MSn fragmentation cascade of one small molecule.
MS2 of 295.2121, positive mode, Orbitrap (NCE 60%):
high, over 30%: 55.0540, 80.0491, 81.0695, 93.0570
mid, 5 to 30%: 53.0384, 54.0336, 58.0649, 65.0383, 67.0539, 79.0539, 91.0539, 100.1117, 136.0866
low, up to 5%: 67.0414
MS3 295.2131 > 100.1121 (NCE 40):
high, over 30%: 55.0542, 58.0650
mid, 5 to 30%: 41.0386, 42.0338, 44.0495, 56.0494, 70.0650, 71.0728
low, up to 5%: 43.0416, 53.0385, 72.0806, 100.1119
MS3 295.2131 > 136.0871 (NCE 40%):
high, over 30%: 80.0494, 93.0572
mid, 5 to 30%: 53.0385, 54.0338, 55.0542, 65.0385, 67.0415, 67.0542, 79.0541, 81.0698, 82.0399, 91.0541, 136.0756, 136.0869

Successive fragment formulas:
C15H27N4O2+ -(C9H13N3O2)-> C6H14N+
C15H27N4O2+ -(C8H17NO2)-> C7H10N3+
Q: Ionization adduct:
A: [M+H]+
Q: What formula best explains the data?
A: C15H26N4O2
Q: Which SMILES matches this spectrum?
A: CCC(CC)(CNC(=O)C1(Cc2cn[nH]n2)CCC1)OC
